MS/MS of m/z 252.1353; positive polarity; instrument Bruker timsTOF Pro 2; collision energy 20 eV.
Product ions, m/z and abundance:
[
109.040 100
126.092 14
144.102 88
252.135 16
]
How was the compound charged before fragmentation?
[M+H]+
Formula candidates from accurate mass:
C12H17N3O3 (+4.1 ppm), C12H17F4N (-6.7 ppm), C9H21N3O3S (-9.3 ppm); 9 CHNOPSFCl formulas within 10 ppm
What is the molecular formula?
C12H17N3O3
Predicted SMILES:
[nH]1ncc(C(=O)N2CCC(C(=O)O)CC2C)c1C
